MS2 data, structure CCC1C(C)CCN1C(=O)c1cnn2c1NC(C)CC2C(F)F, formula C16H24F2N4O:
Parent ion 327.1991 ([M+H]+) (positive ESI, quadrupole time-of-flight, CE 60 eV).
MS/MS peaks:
n            m/z (Th)     int
1            136.0516     1000
2            214.0799     383
3            94.0404      355
4            172.0323     214
5            188.1004     211
6            110.0354     210
7            114.1285     180
8            108.0451     75
9            80.0307      68
10           80.0498      66
11           81.0452      63
12           122.0360     56
13           93.0089      54
14           112.1127     51
15           124.0313     48
16           152.0262     43
